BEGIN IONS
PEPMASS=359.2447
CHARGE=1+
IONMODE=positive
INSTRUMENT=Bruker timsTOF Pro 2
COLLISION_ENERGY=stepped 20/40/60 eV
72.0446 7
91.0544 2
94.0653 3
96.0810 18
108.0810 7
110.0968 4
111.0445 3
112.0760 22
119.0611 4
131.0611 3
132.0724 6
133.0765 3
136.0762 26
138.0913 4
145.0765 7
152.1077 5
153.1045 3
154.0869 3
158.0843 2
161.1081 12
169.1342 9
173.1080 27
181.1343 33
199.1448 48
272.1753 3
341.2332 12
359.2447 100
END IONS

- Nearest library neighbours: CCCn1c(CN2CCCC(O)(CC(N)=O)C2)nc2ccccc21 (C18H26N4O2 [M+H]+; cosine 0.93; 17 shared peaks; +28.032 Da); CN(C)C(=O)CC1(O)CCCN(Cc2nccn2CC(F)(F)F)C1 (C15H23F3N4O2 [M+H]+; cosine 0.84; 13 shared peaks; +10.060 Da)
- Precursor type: [M+H]+
- Calc. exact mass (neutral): 358.2369
- Chemical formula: C20H30N4O2
- What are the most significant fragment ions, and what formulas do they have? 199.1448 C10H19N2O2+, 181.1343 C10H17N2O+, 173.1080 C11H13N2+, 136.0762 C8H10NO+, 112.0760 C6H10NO+
- Which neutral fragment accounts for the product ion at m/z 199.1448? C10H12N2
- Elucidated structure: CCCn1c(CN2CCCC(O)(CC(=O)N(C)C)C2)nc2ccccc21
